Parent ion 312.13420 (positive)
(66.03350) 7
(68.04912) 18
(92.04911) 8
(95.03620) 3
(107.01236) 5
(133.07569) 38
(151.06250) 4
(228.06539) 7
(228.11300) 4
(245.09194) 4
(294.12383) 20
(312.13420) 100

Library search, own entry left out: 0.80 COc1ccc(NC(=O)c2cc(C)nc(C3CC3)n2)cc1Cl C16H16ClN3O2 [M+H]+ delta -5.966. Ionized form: [M+H]+. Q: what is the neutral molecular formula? C17H17N3O3. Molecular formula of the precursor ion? C17H18N3O3+. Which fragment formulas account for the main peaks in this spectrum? 294.12383 C17H16N3O2+, 133.07569 C8H9N2+, 92.04911 C6H6N+. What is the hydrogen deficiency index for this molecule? 11. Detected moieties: amide, benzene ring, pyrimidine. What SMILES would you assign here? Cc1cc(C(=O)Nc2ccc3c(c2)OCCO3)nc(C2CC2)n1. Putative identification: 2-Cyclopropyl-N-(2,3-dihydro-1,4-benzodioxin-6-yl)-6-methylpyrimidine-4-carboxamide. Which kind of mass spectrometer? Orbitrap ID-X. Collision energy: merged NCE 20/45/60.
